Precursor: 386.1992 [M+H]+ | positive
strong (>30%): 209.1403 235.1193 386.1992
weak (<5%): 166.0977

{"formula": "C20H24FN5O2", "precursor_ion": "C20H25FN5O2+", "fragments": "235.1193 C11H15N4O2+", "smiles": "CCOc1ccnc(N2CCN(C(=O)NC3CC3c3ccc(F)cc3)CC2)n1", "name": "4-(4-ethoxypyrimidin-2-yl)-N-[(1R,2S)-2-(4-fluorophenyl)cyclopropyl]piperazine-1-carboxamide", "instrument": "Bruker timsTOF Pro 2", "collision_energy": "20 eV", "ccs": "186.9"}
